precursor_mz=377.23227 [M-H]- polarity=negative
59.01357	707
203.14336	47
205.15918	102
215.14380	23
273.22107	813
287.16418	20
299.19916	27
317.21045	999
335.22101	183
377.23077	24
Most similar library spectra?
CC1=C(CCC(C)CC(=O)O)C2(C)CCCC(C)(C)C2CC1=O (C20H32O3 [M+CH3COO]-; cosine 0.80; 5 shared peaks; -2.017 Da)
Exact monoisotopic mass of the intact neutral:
378.2406
What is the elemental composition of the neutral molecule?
C22H34O5
What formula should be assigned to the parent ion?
C22H33O5-
Formula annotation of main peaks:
335.22101 C20H31O4-; 317.21045 C20H29O3-; 273.22107 C19H29O-; 205.15918 C14H21O-; 59.01357 C2H3O2-
Propose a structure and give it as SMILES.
CC(=O)OC1C(=O)C(C)=C(CCC(C)CC(=O)O)C2(C)CCCC(C)(C)C12
Instrument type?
Orbitrap ID-X
Energy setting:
NCE 30%
